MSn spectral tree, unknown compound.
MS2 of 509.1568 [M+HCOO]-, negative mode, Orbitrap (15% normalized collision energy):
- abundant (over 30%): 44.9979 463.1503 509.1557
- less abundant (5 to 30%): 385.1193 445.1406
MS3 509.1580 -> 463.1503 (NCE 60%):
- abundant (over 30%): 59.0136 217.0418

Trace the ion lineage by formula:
C25H30ClO9- -(CH2O2)-> C24H28ClO7-
Formula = C24H29ClO7
Smiles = OCC1OC(c2ccc(Cl)c(Cc3ccc(OCCOC4CC4)cc3)c2)C(O)C(O)C1O
Name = Bexagliflozin
